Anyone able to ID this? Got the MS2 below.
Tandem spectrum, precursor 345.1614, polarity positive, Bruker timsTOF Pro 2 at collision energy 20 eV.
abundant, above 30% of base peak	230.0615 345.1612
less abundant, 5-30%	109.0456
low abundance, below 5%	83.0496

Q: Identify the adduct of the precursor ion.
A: [M+H]+
Q: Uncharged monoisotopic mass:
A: 344.1536
Q: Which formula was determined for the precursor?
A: C19H22FN2O3+
Q: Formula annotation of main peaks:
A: 230.0615 C13H9FNO2+, 109.0456 C7H6F+
Q: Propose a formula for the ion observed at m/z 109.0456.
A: C7H6F+
Q: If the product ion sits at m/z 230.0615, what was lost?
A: C6H13NO
Q: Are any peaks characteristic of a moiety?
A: 109.0456 = fluorobenzyl
Q: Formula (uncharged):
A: C19H21FN2O3
Q: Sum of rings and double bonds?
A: 10
Q: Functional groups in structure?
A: amide; benzene ring; pyridine; aryl fluoride
Q: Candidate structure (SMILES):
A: CN(CC1CCOC1)C(=O)c1cccnc1OCc1ccccc1F
